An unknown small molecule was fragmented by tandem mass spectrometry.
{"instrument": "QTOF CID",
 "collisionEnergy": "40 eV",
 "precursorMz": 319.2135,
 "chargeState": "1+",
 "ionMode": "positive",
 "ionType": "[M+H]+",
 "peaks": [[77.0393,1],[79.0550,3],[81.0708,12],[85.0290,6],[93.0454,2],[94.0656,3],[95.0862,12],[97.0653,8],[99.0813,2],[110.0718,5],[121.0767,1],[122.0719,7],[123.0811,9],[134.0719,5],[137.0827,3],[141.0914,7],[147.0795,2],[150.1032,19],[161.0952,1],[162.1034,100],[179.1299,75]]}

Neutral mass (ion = [M+H]+): 319.2135 - 1.0073 = 318.2062 Da.
13 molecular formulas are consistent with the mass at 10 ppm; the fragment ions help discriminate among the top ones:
C14H27FN4O3 -1.6 ppm, 98%
C17H26N4O2 +2.0 ppm, 100%
C10H23FN10O +6.9 ppm, 100%
Rather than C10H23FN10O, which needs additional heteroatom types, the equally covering C17H26N4O2 is selected (+2.0 ppm, RDBE 7).
With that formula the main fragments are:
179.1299 C9H15N4+, loss of C8H12O2
162.1034 C9H12N3+, loss of C8H15NO2
150.1032 C8H12N3+, loss of C9H15NO2
95.0862 C7H11+, loss of C10H16N4O2
81.0708 C6H9+, loss of C11H18N4O2
Bond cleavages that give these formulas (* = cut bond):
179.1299 *NCc1nnc(C2CC2)n1C1CC1
162.1034 *Cc1nnc(C2CC2)n1C1CC1
150.1032 *c1nnc(C2CC2)n1C1CC1
Taken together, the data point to O=C(CCC1CCCCO1)NCc1nnc(C2CC2)n1C1CC1 (C17H26N4O2).
